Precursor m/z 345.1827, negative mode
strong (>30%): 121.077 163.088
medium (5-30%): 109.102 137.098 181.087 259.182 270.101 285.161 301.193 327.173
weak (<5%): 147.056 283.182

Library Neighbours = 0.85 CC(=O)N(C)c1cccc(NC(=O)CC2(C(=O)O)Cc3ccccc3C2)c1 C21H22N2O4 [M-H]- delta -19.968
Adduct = [M-H]-
Neutral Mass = 346.1893
Candidate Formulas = C19H26N2O4 (+2.1 ppm), C16H30ClF3O2 (+3.9 ppm), C13H28F2N2O6 (-4.5 ppm), C17H23FN6O (-5.1 ppm), C15H22N8O2 (+9.8 ppm); 39 CHNOPSFCl formulas within 10 ppm
Formula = C19H26N2O4
Precursor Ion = C19H25N2O4-
Fragments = 327.173 C19H23N2O3-, 301.193 C18H25N2O2-, 285.161 C17H21N2O2-, 259.182 C16H23N2O-, 181.087 C10H13O3-, 163.088 C9H11N2O-, 137.098 C9H13O-, 121.077 C7H9N2-
Smiles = CC(=O)Nc1cc(NC(=O)CC2(C(=O)O)CCCCCC2)ccc1C
Instrument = Bruker timsTOF Pro 2
Collision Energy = 40 eV
Ccs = 191.3
